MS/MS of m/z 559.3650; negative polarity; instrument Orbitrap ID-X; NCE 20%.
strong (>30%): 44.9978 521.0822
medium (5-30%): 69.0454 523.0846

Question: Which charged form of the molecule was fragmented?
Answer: [M+HCOO]-
Question: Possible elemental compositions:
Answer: C23H44F2N10O (+0.1 ppm), C32H50O5 (+1.9 ppm), C20H51ClN10OS (+2.2 ppm), C29H54O5S (-4.7 ppm), C25H50F4N4S (-4.7 ppm); 39 CHNOPSFCl formulas within 5 ppm
Question: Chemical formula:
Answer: C32H50O5
Question: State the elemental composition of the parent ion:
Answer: C33H51O7-
Question: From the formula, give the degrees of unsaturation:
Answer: 8
Question: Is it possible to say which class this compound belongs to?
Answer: Triterpenoids
Question: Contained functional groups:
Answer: ester; ketone; alcohol; epoxide; steroid-type tetracycle
Question: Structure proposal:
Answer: CC(=O)OC(CC(C)C1=C2CC(O)C3C4(C)CCC(=O)C(C)(C)C4CCC3(C)C2(C)CC1)C1OC1(C)C
Question: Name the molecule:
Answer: Alisol B 23-acetate
